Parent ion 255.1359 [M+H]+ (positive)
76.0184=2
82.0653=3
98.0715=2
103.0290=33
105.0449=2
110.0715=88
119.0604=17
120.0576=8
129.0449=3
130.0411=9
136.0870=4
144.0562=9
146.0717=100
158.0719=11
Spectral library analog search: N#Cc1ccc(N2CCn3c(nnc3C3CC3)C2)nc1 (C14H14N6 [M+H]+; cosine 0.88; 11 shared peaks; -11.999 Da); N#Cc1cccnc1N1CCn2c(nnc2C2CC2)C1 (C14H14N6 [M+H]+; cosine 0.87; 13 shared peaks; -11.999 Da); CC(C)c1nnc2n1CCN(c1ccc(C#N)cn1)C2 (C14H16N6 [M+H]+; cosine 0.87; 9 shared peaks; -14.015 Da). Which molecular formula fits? C13H14N6. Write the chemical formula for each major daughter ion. 158.0719 C9H8N3+; 146.0717 C8H8N3+; 119.0604 C7H7N2+; 110.0715 C5H8N3+; 103.0290 C6H3N2+. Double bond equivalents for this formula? 10. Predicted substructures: nitrile; pyridine. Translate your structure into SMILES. c1cc(C#N)cnc1N1CCn2c(CC)nnc2C1. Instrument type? Bruker timsTOF Pro 2. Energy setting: 40 eV. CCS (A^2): 163.1.
